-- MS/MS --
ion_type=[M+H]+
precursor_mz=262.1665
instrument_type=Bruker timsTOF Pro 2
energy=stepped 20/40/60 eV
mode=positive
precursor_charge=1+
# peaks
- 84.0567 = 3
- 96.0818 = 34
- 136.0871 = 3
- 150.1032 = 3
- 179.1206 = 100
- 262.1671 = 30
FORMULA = C13H19N5O
PRECURSOR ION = C13H20N5O+
FRAGMENTS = 150.1032 C8H12N3+; 136.0871 C7H10N3+; 96.0818 C6H10N+; 84.0567 C3H6N3+
RDBE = 7
SMILES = Cc1nc(C2CCCCN2Cc2cc(C)on2)n[nH]1
